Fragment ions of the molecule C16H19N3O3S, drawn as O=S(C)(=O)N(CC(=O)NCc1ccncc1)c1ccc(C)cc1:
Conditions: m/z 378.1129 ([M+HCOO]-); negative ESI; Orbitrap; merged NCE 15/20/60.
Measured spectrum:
low (up to 5%): 89.0423 92.0499 [C6H6N-] 184.0429 [C8H10NO2S-] 252.1135 [C15H14N3O-] | mid (5 to 30%): 44.9977 63.9619 [O2S-] 93.9963 [CH4NO2S-] 106.0655 | high (over 30%): 78.9853 [CH3O2S-] 254.1292 [C15H16N3O-] 332.1073 [C16H18N3O3S-]
